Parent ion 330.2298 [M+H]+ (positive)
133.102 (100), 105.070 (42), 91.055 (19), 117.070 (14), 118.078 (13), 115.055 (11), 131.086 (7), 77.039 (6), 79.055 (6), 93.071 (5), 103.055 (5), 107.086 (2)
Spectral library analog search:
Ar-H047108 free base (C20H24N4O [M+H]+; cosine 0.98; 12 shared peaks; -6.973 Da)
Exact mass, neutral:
329.2216
Q: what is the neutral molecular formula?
C18H27N5O
Major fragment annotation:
133.102 C10H13+; 105.070 C8H9+; 91.055 C7H7+
Q: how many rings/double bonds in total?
8
Structure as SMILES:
n1nnn(Cc2c(C)cc(C)cc2C)c1N1CCCC(OC)CC1
MS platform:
Bruker timsTOF Pro 2
Which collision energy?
60 eV
CCS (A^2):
180.9
